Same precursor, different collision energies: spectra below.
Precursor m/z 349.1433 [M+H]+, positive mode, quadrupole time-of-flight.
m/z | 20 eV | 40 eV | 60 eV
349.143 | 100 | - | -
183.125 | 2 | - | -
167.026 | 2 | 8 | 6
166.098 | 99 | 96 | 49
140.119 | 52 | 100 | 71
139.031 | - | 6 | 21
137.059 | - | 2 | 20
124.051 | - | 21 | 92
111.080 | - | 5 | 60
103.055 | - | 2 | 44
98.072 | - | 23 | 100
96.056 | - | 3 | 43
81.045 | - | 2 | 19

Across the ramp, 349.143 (C17H22ClN4O2+) is the base peak at the low end and 98.072 (C4H8N3+) at the high end.
Top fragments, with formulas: 166.098 C8H12N3O+, 140.119 C7H14N3+, 139.031 C8H8Cl+, 124.051 C5H6N3O+, 103.055 C8H7+, 98.072 C4H8N3+, 96.056 C4H6N3+, 81.045 C4H5N2+. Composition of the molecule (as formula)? C17H21ClN4O2. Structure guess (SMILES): CCCc1cc(NC(=O)NC2CCOc3c(Cl)cccc32)n(C)n1. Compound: 1-(8-chloro-3,4-dihydro-2H-1-benzopyran-4-yl)-3-(1-methyl-3-propyl-1H-pyrazol-5-yl)urea.
